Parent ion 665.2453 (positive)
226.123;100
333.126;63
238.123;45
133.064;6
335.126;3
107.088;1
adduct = [2M+H]+
formula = C17H20N2O3S
fragments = 238.123 C16H16NO+, 226.123 C15H16NO+, 133.064 C9H9O+
smiles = S(C)(=O)(=O)NCc1ccc(NC(=O)c2cc(C)cc(C)c2)cc1
name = N-[4-(methanesulfonamidomethyl)phenyl]-3,5-dimethylbenzamide
instrument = Bruker timsTOF Pro 2
collision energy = 40 eV
ccs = 247.5
